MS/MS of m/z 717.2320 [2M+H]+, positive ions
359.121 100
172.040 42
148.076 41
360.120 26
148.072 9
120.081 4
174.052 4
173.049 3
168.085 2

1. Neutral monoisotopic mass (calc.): 358.1129
2. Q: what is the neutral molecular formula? C19H16F2N2O3
3. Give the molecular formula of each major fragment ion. 172.040 C10H6NO2+
4. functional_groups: amide; benzene ring; pyridine
5. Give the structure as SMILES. O=C(NCCc1ccccc1OC(F)F)c1c[nH]c(=O)c2ccccc12
6. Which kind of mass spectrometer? Bruker timsTOF Pro 2
7. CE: stepped 20/40/60 eV
8. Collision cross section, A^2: 244.6
